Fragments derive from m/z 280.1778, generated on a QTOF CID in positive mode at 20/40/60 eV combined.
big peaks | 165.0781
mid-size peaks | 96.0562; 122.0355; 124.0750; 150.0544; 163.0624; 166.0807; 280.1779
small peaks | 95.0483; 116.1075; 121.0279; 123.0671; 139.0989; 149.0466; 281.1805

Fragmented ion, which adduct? [M+H]+. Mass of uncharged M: 279.1695. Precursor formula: C13H22N5O2+. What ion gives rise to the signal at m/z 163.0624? C7H7N4O+. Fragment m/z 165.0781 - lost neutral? C6H13NO. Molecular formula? C13H21N5O2. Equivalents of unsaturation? 6. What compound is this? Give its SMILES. COCC1(NC(=O)Nc2cnc(N(C)C)nc2)CCC1.
